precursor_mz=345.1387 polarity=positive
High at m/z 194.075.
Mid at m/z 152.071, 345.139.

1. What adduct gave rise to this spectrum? [M+H]+
2. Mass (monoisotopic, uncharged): 344.1307
3. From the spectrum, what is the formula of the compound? C17H20N4O2S
4. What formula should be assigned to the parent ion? C17H21N4O2S+
5. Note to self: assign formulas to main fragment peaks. 194.075 C9H12N3S+, 152.071 C8H10NO2+
6. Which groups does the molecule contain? methoxy, pyridine, thiophene, pyrimidine
7. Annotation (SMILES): CCc1cc2c(N(C)Cc3c[nH]c(C)c(OC)c3=O)ncnc2s1
8. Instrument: Bruker timsTOF Pro 2
9. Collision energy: 20 eV
10. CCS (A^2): 181.2
